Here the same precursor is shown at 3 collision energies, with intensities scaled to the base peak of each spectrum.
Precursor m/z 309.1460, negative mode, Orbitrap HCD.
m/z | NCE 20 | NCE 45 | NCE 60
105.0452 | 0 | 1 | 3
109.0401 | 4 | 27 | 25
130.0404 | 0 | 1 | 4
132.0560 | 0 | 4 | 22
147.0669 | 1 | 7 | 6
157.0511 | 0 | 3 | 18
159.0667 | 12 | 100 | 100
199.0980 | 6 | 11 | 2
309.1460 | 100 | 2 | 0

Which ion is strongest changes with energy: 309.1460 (C16H17N6O-) at the low end, 159.0667 (C8H7N4-) at the high end.
1. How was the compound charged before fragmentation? [M-H]-
2. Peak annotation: 199.0980 C11H11N4-, 159.0667 C8H7N4-, 157.0511 C8H5N4-, 132.0560 C7H6N3-, 109.0401 C5H5N2O-
3. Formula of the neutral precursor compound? C16H18N6O
4. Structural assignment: Cc1ccc(=O)n(CC2CN(c3ncnc4cc(C)[nH]c34)C2)n1
